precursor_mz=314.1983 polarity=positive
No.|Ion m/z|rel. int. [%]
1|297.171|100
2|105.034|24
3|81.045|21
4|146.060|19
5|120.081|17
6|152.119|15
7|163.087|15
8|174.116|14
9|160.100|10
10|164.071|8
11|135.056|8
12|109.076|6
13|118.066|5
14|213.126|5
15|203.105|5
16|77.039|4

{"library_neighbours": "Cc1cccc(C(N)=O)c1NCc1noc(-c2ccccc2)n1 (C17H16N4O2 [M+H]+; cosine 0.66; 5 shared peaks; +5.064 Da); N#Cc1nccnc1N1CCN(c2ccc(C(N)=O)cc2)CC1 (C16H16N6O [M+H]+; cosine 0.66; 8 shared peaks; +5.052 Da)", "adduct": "[M+H]+", "formula": "C17H23N5O", "fragments": "297.171 C17H21N4O+; 174.116 C11H14N2+; 163.087 C9H11N2O+; 152.119 C8H14N3+; 146.060 C9H8NO+; 120.081 C8H10N+; 105.034 C7H5O+; 81.045 C4H5N2+", "neutral_losses": "H3N (ammonia) to 297.171", "diagnostic_ions": "105.034 = benzoyl", "rdbe": "9", "smiles": "NC(=O)c1ccc(N2CCN(CCCc3cn[nH]c3)CC2)cc1", "instrument": "Bruker timsTOF Pro 2", "collision_energy": "40 eV", "ccs": "180.7"}
